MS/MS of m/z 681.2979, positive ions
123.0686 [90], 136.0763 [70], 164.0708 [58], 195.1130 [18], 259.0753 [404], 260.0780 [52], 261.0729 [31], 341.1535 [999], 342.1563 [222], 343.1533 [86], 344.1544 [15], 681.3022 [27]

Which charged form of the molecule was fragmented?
[2M+H]+
Which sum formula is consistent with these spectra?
C16H24N2O4S
Assign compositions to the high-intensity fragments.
136.0763 C8H10NO+
Proposed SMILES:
O=S(=O)(CC(=O)N(C)C1CCCCC1)Cc1ccn(C)c(=O)c1
Which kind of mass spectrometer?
Bruker timsTOF Pro 2
CE:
20/40/60 eV combined
CCS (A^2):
247.4
